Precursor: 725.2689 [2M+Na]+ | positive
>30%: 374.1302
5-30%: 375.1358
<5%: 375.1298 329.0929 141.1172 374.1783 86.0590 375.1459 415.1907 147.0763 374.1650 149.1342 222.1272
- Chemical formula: C17H19F2N3O3
- What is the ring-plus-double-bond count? 9
- Write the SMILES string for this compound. CC(C)c1nnc(C2COCCN2C(=O)Cc2cc(F)ccc2F)o1
- Which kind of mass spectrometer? Bruker timsTOF Pro 2
- CE: 60 eV
- Collision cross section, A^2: 254.3
